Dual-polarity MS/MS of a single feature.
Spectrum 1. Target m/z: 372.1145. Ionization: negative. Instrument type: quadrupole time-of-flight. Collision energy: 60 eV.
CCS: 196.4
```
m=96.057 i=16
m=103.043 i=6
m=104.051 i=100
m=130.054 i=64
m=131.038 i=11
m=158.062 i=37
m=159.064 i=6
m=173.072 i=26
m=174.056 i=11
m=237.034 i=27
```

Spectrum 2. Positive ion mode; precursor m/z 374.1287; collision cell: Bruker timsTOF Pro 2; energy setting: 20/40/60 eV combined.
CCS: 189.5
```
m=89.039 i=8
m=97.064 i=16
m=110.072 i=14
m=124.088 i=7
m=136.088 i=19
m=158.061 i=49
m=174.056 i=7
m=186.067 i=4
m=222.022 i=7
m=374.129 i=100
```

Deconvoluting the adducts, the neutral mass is 373.1218 from 372.1145 as [M-H]-; 373.1214 from 374.1287 as [M+H]+.
1. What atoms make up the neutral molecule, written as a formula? C17H19N5O3S
2. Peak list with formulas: from the [M-H]- precursor, 237.034 C10H9N2O3S-; 158.062 C10H8NO-; 96.057 C4H6N3-
3. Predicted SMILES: Cc1nc2n(n1)CC(NS(=O)(=O)c1ccc(-c3coc(C)n3)cc1)CC2
